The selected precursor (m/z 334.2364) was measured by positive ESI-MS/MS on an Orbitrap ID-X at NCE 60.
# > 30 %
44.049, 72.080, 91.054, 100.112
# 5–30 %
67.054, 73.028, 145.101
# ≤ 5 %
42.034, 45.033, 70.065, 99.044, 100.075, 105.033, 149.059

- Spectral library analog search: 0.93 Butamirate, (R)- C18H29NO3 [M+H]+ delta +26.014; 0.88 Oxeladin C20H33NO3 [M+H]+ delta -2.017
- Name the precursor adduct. [M+H]+
- MONOISOTOPIC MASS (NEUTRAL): 333.2304
- What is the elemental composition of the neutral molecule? C20H31NO3
- Parent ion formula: C20H32NO3+
- Interpreted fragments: 145.101 C11H13+, 100.112 C6H14N+, 91.054 C7H7+, 72.080 C4H10N+, 44.049 C2H6N+
- Which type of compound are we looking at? Benzenoids / Benzene and substituted derivatives
- Which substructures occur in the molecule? ester; tertiary amine; benzene ring
- Identify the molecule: carbetapentane
- Assigned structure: c1ccccc1C1(C(=O)OCCOCCN(CC)CC)CCCC1
